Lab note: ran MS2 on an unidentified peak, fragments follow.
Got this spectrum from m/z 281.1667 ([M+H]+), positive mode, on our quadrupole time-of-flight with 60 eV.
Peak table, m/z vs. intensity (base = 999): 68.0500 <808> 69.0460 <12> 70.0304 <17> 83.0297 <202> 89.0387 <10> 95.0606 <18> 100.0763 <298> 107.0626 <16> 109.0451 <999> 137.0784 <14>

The [M+H]+ assignment implies a neutral mass of 281.1667 - 1.0073 = 280.1594 Da.
Accurate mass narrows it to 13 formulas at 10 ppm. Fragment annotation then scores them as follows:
C8H21FN8S +0.1 ppm, 57%
C12H22F2N2O3 -1.5 ppm, 57%
C15H21FN2O2 +2.6 ppm, 99%
C8H18F2N8O +8.1 ppm, 58%
Fragments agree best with C15H21FN2O2, which has 6 rings plus double bonds and a +2.6 ppm error.
MS2 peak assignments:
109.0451 C7H6F+, loss of C8H16N2O2; fluorobenzyl
100.0763 C5H10NO+, loss of C10H12FNO
68.0500 C4H6N+, loss of C11H16FNO2
Give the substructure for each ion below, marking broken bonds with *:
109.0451 *Cc1cccc(F)c1
100.0763 *C1CC(OC)CN1
68.0500 *C1CNC(*)C1
Output: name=(2R,4S)-N-[3-(3-fluorophenyl)propyl]-4-methoxypyrrolidine-2-carboxamide; formula=C15H21FN2O2; smiles=C1(C(=O)NCCCc2cccc(F)c2)CC(OC)CN1
